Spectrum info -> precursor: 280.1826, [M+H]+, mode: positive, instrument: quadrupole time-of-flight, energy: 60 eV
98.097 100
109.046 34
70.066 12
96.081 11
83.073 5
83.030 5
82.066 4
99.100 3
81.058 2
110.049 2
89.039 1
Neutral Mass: 279.1747
Formula: C15H22FN3O
Fragments: 109.046 C7H6F+; 98.097 C6H12N+; 70.066 C4H8N+
Smiles: CN1CCC(N(C)C(=O)NCc2ccccc2F)CC1
